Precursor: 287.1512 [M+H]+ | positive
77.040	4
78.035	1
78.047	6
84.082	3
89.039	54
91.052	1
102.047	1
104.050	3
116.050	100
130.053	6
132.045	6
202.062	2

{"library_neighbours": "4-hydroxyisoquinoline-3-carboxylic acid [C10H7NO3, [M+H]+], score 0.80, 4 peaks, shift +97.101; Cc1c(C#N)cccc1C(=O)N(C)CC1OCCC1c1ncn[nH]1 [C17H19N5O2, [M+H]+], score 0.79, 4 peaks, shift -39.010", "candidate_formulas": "C15H18N4O2 (+3.3 ppm), C9H20F2N4O4 (-4.7 ppm), C15H26OS2 (+4.9 ppm); 22 CHNOPSFCl formulas within 10 ppm", "formula": "C15H18N4O2", "fragments": "130.053 C8H6N2+; 116.050 C8H6N+; 104.050 C7H6N+; 89.039 C7H5+; 78.047 C6H6+; 77.040 C6H5+", "groups": "amide; tertiary amine; benzene ring; piperidine", "smiles": "NC(=O)c1nc(-c2cccc(CN3CCCCC3)c2)no1", "instrument": "Bruker timsTOF Pro 2", "collision_energy": "60 eV", "ccs": "174.7"}
